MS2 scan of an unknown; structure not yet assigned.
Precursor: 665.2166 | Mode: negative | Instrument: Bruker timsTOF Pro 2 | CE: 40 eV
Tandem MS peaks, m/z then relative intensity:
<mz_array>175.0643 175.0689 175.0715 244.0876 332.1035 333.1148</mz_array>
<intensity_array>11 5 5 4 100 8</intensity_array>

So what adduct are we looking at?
[2M-H]-
What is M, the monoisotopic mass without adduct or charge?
333.1125
Annotated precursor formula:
C32H31F2N6O8-
Which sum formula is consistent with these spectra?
C16H16FN3O4
How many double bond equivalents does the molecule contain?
10
Anyone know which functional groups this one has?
carboxylic acid; amide; benzene ring; morpholine; aryl fluoride
Q: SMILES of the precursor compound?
Cc1nc2cc(F)cc(C(=O)N3CCOC(C(=O)O)C3)c2nc1C
